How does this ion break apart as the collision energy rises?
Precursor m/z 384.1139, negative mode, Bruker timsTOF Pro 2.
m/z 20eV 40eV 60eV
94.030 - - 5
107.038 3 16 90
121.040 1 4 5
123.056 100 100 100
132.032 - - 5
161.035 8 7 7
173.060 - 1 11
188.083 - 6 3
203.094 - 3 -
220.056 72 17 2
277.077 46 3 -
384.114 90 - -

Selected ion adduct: [M-H]-
Formula: C18H19N5O3S
Suggested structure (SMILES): COc1ccc(-n2c(C)nnc2SCC(=O)NCc2ncccc2O)cc1
